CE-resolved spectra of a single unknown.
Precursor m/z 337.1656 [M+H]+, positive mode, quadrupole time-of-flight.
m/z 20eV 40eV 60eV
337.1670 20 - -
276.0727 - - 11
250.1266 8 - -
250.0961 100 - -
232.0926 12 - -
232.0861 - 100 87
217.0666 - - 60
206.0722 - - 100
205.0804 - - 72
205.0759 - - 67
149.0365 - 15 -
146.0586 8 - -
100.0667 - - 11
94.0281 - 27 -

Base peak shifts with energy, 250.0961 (C15H12N3O+) first, then 206.0722 (C13H8N3+) at the top of the ramp.
1. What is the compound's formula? C19H20N4O2
2. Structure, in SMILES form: c1(CN2CCOCC2)ccc(C)c(NC(=O)c2ccc(C#N)cn2)c1
